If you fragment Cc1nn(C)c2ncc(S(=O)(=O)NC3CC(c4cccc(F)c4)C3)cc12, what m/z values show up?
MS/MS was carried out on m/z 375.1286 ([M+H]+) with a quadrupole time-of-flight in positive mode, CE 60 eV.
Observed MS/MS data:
strong (>30%): 109.046 [C7H6F+] 146.072 147.080
medium (5-30%): 119.061 132.057 134.054 [C9H7F+] 227.061
Collision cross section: 195.2
